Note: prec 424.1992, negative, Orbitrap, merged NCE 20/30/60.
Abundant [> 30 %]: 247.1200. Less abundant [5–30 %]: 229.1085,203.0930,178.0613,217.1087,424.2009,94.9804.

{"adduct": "[M-H]-", "candidate_formulas": "C22H27N5O4 (+0.4 ppm), C18H31F3N3O3P (+2.3 ppm), C22H30ClF2N3O (+4.5 ppm); 47 CHNOPSFCl formulas within 5 ppm", "formula": "C22H27N5O4", "smiles": "CCOc1ccc(NC(=O)Cn2c(N3CCOCC3)nc3cc(C)n(C)c3c2=O)cc1", "name": "2-[5,6-DIMETHYL-2-(MORPHOLIN-4-YL)-4-OXO-3H,4H,5H-PYRROLO[3,2-D]PYRIMIDIN-3-YL]-N-(4-ETHOXYPHENYL)ACETAMIDE"}
